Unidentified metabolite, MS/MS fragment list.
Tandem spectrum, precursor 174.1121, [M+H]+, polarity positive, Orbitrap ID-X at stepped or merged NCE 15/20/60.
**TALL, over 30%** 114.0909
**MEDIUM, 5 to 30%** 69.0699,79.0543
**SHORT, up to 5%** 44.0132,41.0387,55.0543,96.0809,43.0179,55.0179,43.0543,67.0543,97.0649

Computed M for [M+H]+: 174.1121 - 1.0073 = 173.1048
Which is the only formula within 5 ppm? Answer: C8H15NO3 (-2.1 ppm, RDBE 2).
Product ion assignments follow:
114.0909 C6H12NO+, loss of acetic acid (C2H4O2)
79.0543 C6H7+, loss of C2H9NO3
69.0699 C5H9+, loss of C3H7NO3
44.0132 CH2NO+, loss of C7H14O2
41.0387 C3H5+, loss of C5H11NO3
Rough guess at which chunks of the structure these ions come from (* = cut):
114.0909 *CCCCNC(C)=O
69.0699 *CCCCC*
Superclass/class: Lipids and lipid-like molecules > Fatty Acyls > Fatty acids and conjugates
Which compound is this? 6-Acetamidohexanoic acid, C8H15NO3, SMILES CC(=O)NCCCCCC(=O)O.
